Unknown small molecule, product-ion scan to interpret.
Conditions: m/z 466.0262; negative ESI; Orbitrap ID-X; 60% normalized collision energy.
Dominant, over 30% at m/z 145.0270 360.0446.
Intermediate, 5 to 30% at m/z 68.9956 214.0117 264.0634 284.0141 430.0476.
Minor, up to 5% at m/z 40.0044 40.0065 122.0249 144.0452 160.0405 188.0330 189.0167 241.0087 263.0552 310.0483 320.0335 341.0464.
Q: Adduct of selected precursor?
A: [M+Cl]-
Q: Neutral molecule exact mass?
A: 431.0568
Q: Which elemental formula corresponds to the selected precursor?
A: C17H10ClF9NO2-
Q: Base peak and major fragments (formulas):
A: 430.0476 C17H9F9NO2-; 214.0117 C9H3F3NO2-; 145.0270 C7H4F3-; 68.9956 CF3-
Q: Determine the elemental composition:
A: C17H10F9NO2
Q: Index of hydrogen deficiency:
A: 9
Q: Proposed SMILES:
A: O=C(Nc1ccc(C(O)(C(F)(F)F)C(F)(F)F)cc1)c1ccc(C(F)(F)F)cc1
